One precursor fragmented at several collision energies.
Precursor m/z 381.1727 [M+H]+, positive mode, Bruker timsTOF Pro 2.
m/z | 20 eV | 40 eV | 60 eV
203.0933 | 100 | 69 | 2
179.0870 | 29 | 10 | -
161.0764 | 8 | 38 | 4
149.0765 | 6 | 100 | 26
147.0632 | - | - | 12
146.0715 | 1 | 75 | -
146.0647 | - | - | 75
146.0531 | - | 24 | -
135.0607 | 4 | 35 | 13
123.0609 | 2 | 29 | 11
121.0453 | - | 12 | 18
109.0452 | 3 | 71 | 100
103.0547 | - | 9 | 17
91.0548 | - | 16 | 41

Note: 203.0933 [C10H11N4O+] is the top peak at low CE, replaced by 109.0452 [C7H6F+] once the energy is high.
Which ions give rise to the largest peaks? 203.0933 C10H11N4O+, 179.0870 C11H12FO+, 161.0764 C11H10F+, 149.0765 C10H10F+, 146.0715 C8H8N3+, 146.0531 C10H7F+, 135.0607 C9H8F+, 123.0609 C8H8F+
Determine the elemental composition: C21H21FN4O2
What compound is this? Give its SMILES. O=C(Cn1cc(-c2ccccc2)nn1)NC1(c2cccc(F)c2)CCOCC1
